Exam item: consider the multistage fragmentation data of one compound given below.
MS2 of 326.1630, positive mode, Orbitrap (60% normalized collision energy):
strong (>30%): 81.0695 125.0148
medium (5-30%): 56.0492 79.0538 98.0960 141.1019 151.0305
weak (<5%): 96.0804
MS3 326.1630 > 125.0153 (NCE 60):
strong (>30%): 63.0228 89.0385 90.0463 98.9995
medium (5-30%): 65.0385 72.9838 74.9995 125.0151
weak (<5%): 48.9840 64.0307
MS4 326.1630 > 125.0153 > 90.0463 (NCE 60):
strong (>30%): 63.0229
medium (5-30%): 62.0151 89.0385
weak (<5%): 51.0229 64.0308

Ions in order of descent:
C16H25ClN3O2+ -(C9H19N3O2)-> C7H6Cl+ -(Cl)-> C7H6+
ADDUCT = [M+H]+
FORMULA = C16H24ClN3O2
SMILES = NC1CCCC1CNC(=O)NCC(CO)c1ccc(Cl)cc1
